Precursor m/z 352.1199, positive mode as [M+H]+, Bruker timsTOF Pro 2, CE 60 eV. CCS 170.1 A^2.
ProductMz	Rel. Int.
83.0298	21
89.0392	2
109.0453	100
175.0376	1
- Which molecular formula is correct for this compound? C15H20F3NO3S
- Structure, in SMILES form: CS(=O)(=O)C1CCCCC1NCc1ccccc1OC(F)(F)F
